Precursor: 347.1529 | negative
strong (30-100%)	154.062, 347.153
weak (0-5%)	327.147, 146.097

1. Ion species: [M-H]-
2. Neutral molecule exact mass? 348.1598
3. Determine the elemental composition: C17H21FN4O3
4. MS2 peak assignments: 154.062 C6H8N3O2-
5. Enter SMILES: COC(=O)c1cc(NC(=O)NCC(C)(C)c2ccccc2F)n(C)n1
6. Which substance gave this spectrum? methyl 5-({[2-(2-fluorophenyl)-2-methylpropyl]carbamoyl}amino)-1-methyl-1H-pyrazole-3-carboxylate
7. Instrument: Bruker timsTOF Pro 2
8. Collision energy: 20 eV
9. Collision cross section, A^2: 192.2
